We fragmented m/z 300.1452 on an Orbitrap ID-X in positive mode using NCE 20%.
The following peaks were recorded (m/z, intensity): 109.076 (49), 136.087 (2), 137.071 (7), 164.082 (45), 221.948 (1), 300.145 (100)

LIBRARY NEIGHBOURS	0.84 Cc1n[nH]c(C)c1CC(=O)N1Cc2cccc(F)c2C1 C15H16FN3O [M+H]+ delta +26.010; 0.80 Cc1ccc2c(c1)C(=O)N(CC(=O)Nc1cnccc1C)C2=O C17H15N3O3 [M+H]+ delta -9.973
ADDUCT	[M+H]+
FORMULA	C15H17N5O2
FRAGMENTS	164.082 C8H10N3O+, 137.071 C7H9N2O+, 109.076 C6H9N2+
RDBE	10
GROUPS	amide, furan, pyrazole
SMILES	Cc1nn(C)cc1CC(=O)Nc1cn(C)nc1-c1ccco1
